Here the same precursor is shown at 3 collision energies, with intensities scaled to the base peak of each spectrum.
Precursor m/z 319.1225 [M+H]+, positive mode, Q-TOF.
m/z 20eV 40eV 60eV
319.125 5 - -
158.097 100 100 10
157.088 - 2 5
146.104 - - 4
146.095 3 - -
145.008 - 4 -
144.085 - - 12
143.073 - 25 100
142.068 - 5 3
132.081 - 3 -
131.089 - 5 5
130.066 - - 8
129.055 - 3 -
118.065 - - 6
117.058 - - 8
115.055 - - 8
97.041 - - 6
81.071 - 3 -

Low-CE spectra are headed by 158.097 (C11H12N+); high-CE spectra are headed by 143.073 (C10H9N+).
For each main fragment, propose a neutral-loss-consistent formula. 158.097 C11H12N+; 143.073 C10H9N+
Based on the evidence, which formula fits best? C15H18N4O2S
What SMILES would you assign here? Cc1cccc2[nH]cc(CCNS(=O)(=O)c3cnn(C)c3)c12
